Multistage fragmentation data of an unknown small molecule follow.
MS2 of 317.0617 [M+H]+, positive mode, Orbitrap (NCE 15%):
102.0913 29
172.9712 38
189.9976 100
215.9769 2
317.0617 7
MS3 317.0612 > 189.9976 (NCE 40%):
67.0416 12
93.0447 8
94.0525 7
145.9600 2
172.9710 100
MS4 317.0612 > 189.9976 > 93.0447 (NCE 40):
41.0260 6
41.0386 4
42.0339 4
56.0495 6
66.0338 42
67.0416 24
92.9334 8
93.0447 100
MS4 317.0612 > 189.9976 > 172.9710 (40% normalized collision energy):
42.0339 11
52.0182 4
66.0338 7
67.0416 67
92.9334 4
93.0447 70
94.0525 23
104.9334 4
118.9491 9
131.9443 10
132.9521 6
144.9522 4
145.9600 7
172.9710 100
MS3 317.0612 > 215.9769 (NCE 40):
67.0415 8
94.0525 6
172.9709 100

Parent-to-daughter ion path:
C11H18BrN4O2+ -(C6H9NO2)-> C5H9BrN3+ -(BrH4N)-> C5H5N2+
C11H18BrN4O2+ -(C6H9NO2)-> C5H9BrN3+ -(H3N)-> C5H6BrN2+
C11H18BrN4O2+ -(C5H11NO)-> C6H7BrN3O+
Formula:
C11H17BrN4O2
Canonical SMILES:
Cn1cc(Br)c(CNC(=O)NC2CCCOC2)n1
